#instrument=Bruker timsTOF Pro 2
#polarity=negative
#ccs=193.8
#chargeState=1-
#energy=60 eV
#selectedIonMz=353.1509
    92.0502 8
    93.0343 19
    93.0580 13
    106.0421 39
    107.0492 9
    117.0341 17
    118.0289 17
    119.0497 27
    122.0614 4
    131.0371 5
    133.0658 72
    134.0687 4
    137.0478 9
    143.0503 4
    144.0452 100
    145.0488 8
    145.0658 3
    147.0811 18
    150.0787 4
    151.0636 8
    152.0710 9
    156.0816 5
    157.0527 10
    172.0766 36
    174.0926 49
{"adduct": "[M-H]-", "candidate_formulas": "C20H22N2O4 (+0.6 ppm), C13H22N8O2S (-1.3 ppm), C21H18N6 (-3.2 ppm), C17H29ClF2OS (-3.9 ppm), C15H28F2N2OS2 (-8.3 ppm); 66 CHNOPSFCl formulas within 10 ppm", "formula": "C20H22N2O4", "fragments": "174.0926 C11H12NO-; 172.0766 C11H10NO-; 147.0811 C10H11O-; 133.0658 C9H9O-; 119.0497 C8H7O-; 118.0289 C7H4NO-; 117.0341 C8H5O-; 106.0421 C7H6O-", "smiles": "COC(=O)c1c(C)[nH]c(C(=O)N(C)C(C)c2cc3ccccc3o2)c1C"}
